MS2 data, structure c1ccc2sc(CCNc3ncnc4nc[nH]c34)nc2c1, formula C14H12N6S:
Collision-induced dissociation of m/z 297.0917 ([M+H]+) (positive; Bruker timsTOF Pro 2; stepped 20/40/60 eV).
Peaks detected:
big peaks (over 30%):
136.0627 / 162.0379
mid-size peaks (5 to 30%):
109.0116
small peaks (up to 5%):
119.0362 / 148.0625 / 297.0921
Ion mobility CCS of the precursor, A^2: 165.6
